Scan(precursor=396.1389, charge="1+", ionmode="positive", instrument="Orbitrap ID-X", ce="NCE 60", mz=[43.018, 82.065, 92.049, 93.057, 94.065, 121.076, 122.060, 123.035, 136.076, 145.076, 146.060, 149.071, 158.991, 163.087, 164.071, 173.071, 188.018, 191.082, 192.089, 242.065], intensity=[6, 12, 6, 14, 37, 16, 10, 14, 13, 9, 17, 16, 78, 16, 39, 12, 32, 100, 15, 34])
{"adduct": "[M+H]+", "formula": "C18H22FN3O4S", "fragments": "242.065 C11H13FNO2S+; 191.082 C10H11N2O2+; 164.071 C9H10NO2+; 158.991 C6H4FO2S+; 94.065 C6H8N+", "name": "2-[1-(2-FLUOROBENZENESULFONYL)PIPERIDIN-4-YL]-N,N,5-TRIMETHYL-1,3-OXAZOLE-4-CARBOXAMIDE", "smiles": "Cc1oc(C2CCN(S(=O)(=O)c3ccccc3F)CC2)nc1C(=O)N(C)C"}
